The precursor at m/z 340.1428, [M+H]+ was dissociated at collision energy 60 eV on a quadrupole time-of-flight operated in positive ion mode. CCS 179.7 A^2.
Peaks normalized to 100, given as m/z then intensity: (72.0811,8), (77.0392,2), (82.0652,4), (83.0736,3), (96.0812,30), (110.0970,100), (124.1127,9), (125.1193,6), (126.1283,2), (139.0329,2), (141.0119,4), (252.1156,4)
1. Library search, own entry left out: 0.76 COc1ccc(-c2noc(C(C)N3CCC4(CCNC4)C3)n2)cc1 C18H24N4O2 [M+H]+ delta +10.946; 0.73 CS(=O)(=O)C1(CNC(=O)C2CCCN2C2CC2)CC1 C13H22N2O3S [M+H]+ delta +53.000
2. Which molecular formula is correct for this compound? C16H22ClN3O3
3. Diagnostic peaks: 77.0392 = phenyl
4. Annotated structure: CC(C(=O)NC(N)=O)N1CCCC(COc2ccccc2Cl)C1
